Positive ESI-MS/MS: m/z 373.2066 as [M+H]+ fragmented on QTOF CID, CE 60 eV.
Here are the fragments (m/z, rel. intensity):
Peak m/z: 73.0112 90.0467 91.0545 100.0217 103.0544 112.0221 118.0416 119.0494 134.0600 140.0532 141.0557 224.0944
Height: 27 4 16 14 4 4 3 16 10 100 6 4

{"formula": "C20H28N4OS", "smiles": "CC(C)(NC(=O)c1cccc(CN2CCN(C)CC2)c1)c1ncc(C)s1"}
